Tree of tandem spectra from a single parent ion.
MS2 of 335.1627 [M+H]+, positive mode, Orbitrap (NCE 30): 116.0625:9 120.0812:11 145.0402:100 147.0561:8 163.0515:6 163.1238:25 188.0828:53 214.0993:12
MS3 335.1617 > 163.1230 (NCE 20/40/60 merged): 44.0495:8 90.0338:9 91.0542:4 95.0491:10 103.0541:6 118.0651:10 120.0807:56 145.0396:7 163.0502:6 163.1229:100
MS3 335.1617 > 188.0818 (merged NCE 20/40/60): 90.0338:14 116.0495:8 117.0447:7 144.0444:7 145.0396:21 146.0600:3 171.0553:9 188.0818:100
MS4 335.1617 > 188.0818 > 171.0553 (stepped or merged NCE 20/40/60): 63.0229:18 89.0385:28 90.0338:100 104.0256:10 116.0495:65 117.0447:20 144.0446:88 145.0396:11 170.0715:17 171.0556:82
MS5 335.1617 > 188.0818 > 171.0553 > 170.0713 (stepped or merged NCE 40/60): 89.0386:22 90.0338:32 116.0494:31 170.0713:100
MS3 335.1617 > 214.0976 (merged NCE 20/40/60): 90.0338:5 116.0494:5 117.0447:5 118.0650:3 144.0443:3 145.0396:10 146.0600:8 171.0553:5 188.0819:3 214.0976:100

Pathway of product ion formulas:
C18H19N6O+ -(C8H4N4O)-> C10H15N2+
1. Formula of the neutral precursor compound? C18H18N6O
2. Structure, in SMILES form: O=C(c1ccccc1-n1cnnn1)N1CCN(c2ccccc2)CC1
3. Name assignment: (4-phenylpiperazin-1-yl)-[2-(tetrazol-1-yl)phenyl]methanone
